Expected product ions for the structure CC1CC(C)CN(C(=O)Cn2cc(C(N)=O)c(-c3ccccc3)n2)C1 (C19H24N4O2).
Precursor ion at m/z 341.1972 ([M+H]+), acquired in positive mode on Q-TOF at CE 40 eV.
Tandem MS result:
DOMINANT (> 30 %): 112.1129 [C7H14N+] 126.1288 [C8H16N+] 157.0770 [C10H9N2+] 200.0827 [C11H10N3O+] 324.1719 [C19H22N3O2+]
INTERMEDIATE (5–30 %): 173.0726 [C10H9N2O+] 183.0564 [C11H7N2O+] 298.1926 [C18H24N3O+]
